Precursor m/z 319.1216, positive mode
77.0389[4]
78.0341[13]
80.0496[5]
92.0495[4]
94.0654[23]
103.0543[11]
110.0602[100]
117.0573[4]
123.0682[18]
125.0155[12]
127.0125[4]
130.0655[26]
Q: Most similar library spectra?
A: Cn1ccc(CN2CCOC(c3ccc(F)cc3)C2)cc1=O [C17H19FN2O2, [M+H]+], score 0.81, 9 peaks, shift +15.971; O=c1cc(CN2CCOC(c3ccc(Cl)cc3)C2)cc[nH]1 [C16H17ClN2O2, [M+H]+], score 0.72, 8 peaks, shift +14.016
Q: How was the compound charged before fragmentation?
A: [M+H]+
Q: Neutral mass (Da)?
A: 318.1135
Q: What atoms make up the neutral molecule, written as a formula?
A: C17H19ClN2O2
Q: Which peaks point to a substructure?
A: 125.0155 = chlorobenzyl; 77.0389 = phenyl
Q: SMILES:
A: n1(C)ccc(CN2CCOC(c3ccc(Cl)cc3)C2)cc1=O
Q: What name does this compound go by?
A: 4-{[2-(4-chlorophenyl)morpholin-4-yl]methyl}-1-methyl-1,2-dihydropyridin-2-one
Q: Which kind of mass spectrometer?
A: Bruker timsTOF Pro 2
Q: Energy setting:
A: 60 eV
Q: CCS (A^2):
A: 173.2
